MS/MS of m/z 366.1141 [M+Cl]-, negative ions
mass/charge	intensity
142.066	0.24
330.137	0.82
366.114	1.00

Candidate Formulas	C11H21F4N5S (-2.1 ppm), C10H24Cl2FN7 (-2.2 ppm), C13H19F2N5O3 (-2.7 ppm), C19H17N5O (+4.2 ppm), C15H23ClFN3O2 (-4.8 ppm); 20 CHNOPSFCl formulas within 5 ppm
Formula	C19H17N5O
Fragments	330.137 C19H16N5O-, 142.066 C10H8N-
Rdbe	14
Smiles	O=C(NCCc1nnc2ccccn12)Nc1cccc2ccccc12
Instrument	Orbitrap ID-X
Collision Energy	NCE 15%
